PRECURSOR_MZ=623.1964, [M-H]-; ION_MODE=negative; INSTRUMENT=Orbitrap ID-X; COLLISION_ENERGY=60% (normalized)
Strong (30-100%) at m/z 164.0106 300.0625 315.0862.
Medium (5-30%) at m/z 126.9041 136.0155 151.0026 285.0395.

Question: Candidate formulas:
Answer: C35H30F6N2S (+0.5 ppm), C26H37Cl2F3N6O2S (+1.4 ppm), C24H41N4O9PS2 (-2.5 ppm), C29H36O15 (-2.8 ppm); 464 CHNOPSFCl formulas within 5 ppm
Question: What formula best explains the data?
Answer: C29H36O15
Question: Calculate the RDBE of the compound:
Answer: 12
Question: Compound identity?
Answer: Methyl hesperidin
Question: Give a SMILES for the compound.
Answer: c1(C2CC(=O)c3c(O)cc(OC4OC(COC5OC(C)C(O)C(O)C5O)C(O)C(O)C4O)cc3O2)ccc(OC)c(OC)c1
